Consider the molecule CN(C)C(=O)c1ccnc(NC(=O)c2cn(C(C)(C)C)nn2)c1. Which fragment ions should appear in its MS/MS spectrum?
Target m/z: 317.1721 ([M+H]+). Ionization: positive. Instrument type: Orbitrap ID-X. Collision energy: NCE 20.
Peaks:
317.172=44 "C15H21N6O2+", 261.110=27 "C11H13N6O2+", 233.104=68, 206.093=24, 205.109=8, 176.082=20 "C9H10N3O+", 114.091=100, 58.029=36 "C2H4NO+"
